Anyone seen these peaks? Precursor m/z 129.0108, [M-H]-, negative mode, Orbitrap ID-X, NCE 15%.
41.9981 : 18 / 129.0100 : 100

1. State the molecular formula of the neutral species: C4H3FN2O2
2. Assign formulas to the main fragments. 41.9981 CNO-
3. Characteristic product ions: 41.9981 = cyanate
4. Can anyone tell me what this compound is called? 5-Fluorouracil
5. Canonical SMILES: O=c1[nH]cc(F)c(=O)[nH]1
6. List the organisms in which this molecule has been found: Eurycoma longifolia, Penicillium arenicola
